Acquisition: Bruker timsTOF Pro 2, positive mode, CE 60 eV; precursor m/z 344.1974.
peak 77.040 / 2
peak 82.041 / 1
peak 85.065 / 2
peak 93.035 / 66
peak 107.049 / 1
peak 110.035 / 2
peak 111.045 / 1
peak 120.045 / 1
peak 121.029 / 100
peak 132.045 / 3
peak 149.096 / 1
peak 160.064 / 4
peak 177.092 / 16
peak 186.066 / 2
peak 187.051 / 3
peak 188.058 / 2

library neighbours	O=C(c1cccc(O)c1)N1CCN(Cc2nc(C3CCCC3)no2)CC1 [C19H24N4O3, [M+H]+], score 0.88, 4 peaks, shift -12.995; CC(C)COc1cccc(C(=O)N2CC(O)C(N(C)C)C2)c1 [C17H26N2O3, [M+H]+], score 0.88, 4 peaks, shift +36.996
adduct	[M+H]+
candidate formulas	C12H25N9OS (-0.4 ppm), C19H25N3O3 (+1.5 ppm), C14H31FNO5P (-6.6 ppm); 39 CHNOPSFCl formulas within 10 ppm
formula	C19H25N3O3
fragments	177.092 C11H13O2+; 160.064 C9H8N2O+; 121.029 C7H5O2+; 93.035 C6H5O+
name	3-(2-methylpropoxy)-N-{1-[(oxolan-2-yl)methyl]-1H-pyrazol-4-yl}benzamide
smiles	CC(C)COc1cccc(C(=O)Nc2cnn(CC3CCCO3)c2)c1
